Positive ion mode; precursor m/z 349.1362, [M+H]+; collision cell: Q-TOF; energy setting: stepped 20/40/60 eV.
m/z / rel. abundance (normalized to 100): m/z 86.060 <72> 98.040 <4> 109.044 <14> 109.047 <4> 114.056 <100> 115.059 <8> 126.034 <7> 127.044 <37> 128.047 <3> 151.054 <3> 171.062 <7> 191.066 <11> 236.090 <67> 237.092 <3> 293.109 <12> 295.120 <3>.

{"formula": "C18H18F2N2O3", "smiles": "CCC(=O)NCC(=O)Nc1ccc(OCc2cccc(F)c2)c(F)c1"}
